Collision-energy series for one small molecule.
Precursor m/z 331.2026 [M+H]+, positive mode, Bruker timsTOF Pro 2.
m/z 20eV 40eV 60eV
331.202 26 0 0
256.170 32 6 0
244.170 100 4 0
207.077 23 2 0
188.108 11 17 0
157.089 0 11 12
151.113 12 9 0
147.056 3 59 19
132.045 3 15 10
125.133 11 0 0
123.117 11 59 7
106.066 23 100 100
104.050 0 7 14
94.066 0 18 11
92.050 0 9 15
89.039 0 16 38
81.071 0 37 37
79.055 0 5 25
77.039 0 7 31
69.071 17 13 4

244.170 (C16H22NO+) dominates at low energy and 106.066 (C7H8N+) at high energy.
{"fragments": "256.170 C17H22NO+; 244.170 C16H22NO+; 207.077 C10H11N2O3+; 188.108 C12H14NO+; 157.089 C11H11N+; 151.113 C10H15O+; 147.056 C8H7N2O+; 132.045 C8H6NO+", "formula": "C19H26N2O3", "smiles": "COC(=O)NCc1ccc(NC(=O)C2C(C=C(C)C)C2(C)C)cc1"}
